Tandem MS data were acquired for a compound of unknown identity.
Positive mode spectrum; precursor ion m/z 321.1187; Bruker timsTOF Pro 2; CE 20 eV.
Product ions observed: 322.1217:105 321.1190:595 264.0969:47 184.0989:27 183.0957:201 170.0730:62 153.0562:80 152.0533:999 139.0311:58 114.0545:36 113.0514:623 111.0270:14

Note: [M+H]+ assumed; M = 321.1187 - 1.0073 = 320.1114 Da.
Formula: C15H17FN4OS, +2.2 ppm, RDBE 9 (one of 59 candidates at 10 ppm).
Taking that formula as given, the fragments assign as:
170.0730 C7H9FN3O+, loss of C8H9NS
152.0533 C8H10NS+, loss of C7H8FN3O
139.0311 C6H4FN2O+, loss of C9H14N2S
113.0514 C5H6FN2+, loss of C10H12N2OS
Q: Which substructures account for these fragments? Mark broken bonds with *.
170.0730 *N(C)C(=O)Nc1ccncc1F
152.0533 *C1CCCc2nc(C)sc21
139.0311 *C(=O)Nc1ccncc1F
113.0514 *Nc1ccncc1F
Answer: C15H17FN4OS, c1(C)nc2c(s1)C(N(C)C(=O)Nc1ccncc1F)CCC2
